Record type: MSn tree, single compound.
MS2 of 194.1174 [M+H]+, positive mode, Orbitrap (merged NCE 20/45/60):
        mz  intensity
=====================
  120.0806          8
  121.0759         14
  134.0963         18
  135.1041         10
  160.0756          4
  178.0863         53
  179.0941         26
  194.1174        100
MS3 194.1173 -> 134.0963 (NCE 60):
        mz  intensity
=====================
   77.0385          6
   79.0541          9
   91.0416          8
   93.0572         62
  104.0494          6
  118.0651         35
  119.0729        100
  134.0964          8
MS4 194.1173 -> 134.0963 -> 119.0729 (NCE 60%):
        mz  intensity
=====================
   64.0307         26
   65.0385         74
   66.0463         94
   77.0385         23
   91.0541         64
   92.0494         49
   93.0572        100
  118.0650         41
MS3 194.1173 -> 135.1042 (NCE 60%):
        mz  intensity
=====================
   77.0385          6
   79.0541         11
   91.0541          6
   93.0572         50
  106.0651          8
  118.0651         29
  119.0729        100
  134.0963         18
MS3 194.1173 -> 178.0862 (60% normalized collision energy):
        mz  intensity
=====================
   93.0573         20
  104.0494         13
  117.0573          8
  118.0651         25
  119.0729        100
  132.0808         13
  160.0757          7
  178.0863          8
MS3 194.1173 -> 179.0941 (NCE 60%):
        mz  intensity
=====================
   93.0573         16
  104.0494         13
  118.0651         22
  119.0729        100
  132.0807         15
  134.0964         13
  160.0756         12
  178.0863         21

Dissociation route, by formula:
C11H16NO2+ -(C2H4O2)-> C9H12N+ -(CH3)-> C8H9N+
C11H16NO2+ -(C2H3O2)-> C9H13N+
C11H16NO2+ -(CH4)-> C10H12NO2+
C11H16NO2+ -(CH3)-> C10H13NO2+
Question: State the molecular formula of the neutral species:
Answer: C11H15NO2
Question: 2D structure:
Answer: CCc1nc(C(C)C)ccc1C(=O)O
